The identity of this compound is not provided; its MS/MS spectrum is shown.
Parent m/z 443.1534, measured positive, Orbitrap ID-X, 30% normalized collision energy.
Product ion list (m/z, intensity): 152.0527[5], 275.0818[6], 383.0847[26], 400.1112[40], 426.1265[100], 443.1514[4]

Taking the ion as [M+H]+, the neutral mass is 443.1534 - 1.0073 = 442.1461 Da.
Accurate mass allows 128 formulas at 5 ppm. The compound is C25H22N4O2S (-0.5 ppm, 17 rings plus double bonds).
Explaining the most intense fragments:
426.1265 C25H20N3O2S+, loss of ammonia (H3N)
400.1112 C23H18N3O2S+, loss of C2H5N
383.0847 C23H15N2O2S+, loss of C2H8N2
152.0527 C8H10NS+, loss of C17H13N3O2
Explained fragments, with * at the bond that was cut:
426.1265 *C(=O)c1c(NC(=O)c2cc(-c3ccccc3)nc3ccccc23)sc2c1CCN(C)C2
152.0527 *c1sc2c(c1*)CCN(C)C2
We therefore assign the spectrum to CN1CCc2c(sc(NC(=O)c3cc(-c4ccccc4)nc4ccccc34)c2C(N)=O)C1, a compound of formula C25H22N4O2S.
